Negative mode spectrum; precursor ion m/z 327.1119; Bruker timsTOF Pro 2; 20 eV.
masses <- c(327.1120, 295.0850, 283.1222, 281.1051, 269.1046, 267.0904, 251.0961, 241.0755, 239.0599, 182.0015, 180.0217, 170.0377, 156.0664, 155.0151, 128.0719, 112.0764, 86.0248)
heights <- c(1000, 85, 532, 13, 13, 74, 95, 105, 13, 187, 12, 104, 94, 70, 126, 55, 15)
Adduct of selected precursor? [M-H]-
Mass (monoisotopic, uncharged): 328.1190
What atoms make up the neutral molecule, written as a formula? C15H21ClN2O4
MS2 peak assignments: 283.1222 C14H20ClN2O2-; 182.0015 C8H5ClNO2-; 128.0719 C6H10NO2-
What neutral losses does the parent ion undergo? CO2 (carbon dioxide) to 283.1222
Number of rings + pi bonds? 6
Proposed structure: COc1cc(Cl)c(C)cc1NC(=O)CN(CC(=O)O)C(C)C
